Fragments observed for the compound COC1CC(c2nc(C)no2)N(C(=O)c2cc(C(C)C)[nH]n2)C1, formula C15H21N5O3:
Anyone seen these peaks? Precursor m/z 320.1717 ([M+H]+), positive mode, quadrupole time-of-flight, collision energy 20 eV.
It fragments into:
strong (>30%): 137.0718 236.1399 320.1721
medium (5-30%): 100.0765
weak (<5%): 184.1084
